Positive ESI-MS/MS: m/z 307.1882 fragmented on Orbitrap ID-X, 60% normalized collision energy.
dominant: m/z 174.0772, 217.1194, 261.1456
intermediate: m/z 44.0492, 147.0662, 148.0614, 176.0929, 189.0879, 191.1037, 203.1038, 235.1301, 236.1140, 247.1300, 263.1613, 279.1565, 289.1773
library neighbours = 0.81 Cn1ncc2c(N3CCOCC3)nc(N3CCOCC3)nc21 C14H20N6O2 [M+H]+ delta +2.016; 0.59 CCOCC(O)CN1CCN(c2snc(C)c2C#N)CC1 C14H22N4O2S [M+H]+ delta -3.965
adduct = [M+H]+
candidate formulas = C14H22N6O2 (+1.6 ppm), C19H27FS (-2.7 ppm), C14H30N2OS2 (+3.2 ppm); 9 CHNOPSFCl formulas within 5 ppm
formula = C14H22N6O2
precursor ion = C14H23N6O2+
fragments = 289.1773 C14H21N6O+, 279.1565 C12H19N6O2+, 261.1456 C12H17N6O+, 247.1300 C11H15N6O+, 235.1301 C10H15N6O+, 217.1194 C10H13N6+, 203.1038 C9H11N6+, 174.0772 C8H8N5+
groups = alcohol, morpholine, pyrazole, pyrimidine
smiles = n1c(N(CC)CCO)nc(N2CCOCC2)c2cnn(C)c12
